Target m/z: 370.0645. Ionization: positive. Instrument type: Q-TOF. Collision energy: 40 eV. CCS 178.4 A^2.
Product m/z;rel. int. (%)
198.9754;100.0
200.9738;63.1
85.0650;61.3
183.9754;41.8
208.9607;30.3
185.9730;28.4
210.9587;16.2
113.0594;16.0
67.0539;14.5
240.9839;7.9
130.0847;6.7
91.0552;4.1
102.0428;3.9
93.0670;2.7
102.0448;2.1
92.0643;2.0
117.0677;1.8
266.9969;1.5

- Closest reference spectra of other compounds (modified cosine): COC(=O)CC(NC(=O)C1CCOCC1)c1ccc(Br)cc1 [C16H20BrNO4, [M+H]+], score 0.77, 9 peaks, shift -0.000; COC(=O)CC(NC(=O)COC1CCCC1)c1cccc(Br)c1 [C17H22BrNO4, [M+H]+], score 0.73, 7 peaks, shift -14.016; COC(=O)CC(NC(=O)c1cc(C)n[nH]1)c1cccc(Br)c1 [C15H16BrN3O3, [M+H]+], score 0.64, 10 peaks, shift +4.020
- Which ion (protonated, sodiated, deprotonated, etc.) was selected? [M+H]+
- Best-fit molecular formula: C16H20BrNO4
- What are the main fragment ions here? 208.9607 C9H6BrO+, 198.9754 C8H8BrO+, 183.9754 C7H7BrN+, 113.0594 C6H9O2+, 85.0650 C5H9O+
- Are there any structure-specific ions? 91.0552 = benzyl/tropylium
- SMILES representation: COC(=O)CC(NC(=O)C1CCOCC1)c1cccc(Br)c1
